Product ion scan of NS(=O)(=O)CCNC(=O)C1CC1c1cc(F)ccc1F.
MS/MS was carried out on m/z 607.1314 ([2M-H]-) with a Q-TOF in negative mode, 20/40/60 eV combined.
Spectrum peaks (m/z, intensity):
| Product m/z | height | label |
| --- | --- | --- |
| 79.982 | 13 | H2NO2S- |
| 93.995 | 6 |  |
| 105.996 | 3 | C2H4NO2S- |
| 303.062 | 100 | C12H13F2N2O3S- |
